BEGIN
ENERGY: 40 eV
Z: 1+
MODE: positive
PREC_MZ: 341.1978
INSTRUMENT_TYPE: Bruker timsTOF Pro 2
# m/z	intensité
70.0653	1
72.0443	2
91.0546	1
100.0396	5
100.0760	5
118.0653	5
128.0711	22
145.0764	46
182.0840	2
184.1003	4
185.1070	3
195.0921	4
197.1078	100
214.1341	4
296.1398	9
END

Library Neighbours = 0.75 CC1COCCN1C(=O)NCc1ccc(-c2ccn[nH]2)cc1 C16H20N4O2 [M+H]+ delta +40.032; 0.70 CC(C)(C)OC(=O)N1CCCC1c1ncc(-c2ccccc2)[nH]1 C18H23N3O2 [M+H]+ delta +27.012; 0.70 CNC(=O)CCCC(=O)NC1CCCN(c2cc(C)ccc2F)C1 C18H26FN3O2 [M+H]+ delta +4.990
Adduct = [M+H]+
Candidate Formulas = C12H24N10S (-0.3 ppm), C19H24N4O2 (+1.8 ppm), C14H30FN2O4P (-6.5 ppm), C17H23F3N4 (+8.9 ppm); 37 CHNOPSFCl formulas within 10 ppm
Formula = C19H24N4O2
Smiles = CCNC(=O)CCC(=O)N1CCCC1c1nc(-c2ccccc2)c[nH]1
Name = N-ethyl-4-oxo-4-[2-(4-phenyl-1H-imidazol-2-yl)pyrrolidin-1-yl]butanamide
